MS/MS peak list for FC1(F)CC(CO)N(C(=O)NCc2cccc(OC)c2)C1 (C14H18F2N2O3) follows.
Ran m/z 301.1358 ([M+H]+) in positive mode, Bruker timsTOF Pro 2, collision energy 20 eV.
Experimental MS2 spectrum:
120.062 9 C5H8F2N+
121.065 6 C8H9O+
138.073 100 C5H10F2NO+
301.136 8 C14H19F2N2O3+
